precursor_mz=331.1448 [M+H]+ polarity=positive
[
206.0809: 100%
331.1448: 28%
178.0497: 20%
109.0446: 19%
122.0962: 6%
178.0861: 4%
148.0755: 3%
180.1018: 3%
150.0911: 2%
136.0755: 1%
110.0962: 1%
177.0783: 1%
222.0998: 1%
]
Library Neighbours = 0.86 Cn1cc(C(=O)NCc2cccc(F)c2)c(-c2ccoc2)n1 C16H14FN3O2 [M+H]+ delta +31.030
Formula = C18H19FN2O3
Diagnostic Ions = 109.0446 = fluorobenzyl
Smiles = COc1cc(=O)n2c(c1C(=O)NCc1ccc(F)cc1)CCCC2
Instrument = Orbitrap ID-X
Collision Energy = 45% (normalized)
